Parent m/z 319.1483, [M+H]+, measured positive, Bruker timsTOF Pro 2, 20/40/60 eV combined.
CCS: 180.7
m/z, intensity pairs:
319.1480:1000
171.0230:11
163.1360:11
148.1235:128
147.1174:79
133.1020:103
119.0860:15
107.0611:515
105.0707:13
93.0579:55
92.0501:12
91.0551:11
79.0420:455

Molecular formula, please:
C17H22N2O2S
Propose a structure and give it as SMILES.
Cc1c(C)c(C)c(S(=O)(=O)NCc2cccnc2)c(C)c1C
